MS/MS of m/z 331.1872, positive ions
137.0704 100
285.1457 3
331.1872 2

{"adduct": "[M+H]+", "formula": "C16H22N6O2", "precursor_ion": "C16H23N6O2+", "fragments": "137.0704 C7H9N2O+", "smiles": "CC(=O)Nc1cnn(C2CCN(C(=O)c3c(C)nn(C)c3C)C2)c1", "instrument": "Orbitrap ID-X", "collision_energy": "30% (normalized)"}
